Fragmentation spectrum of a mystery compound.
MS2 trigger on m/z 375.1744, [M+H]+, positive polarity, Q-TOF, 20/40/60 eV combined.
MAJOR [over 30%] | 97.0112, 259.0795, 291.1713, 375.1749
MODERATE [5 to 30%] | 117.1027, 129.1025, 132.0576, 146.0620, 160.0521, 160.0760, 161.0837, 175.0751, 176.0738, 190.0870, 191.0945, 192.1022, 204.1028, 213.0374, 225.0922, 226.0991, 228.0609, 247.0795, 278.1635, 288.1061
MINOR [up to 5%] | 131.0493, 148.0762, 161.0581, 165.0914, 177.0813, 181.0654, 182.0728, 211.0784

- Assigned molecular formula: C20H26N2O3S
- Structure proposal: O(C)c1cc2c(cc1OC)C(c1cccs1)N(CC(=O)NCCC)CC2
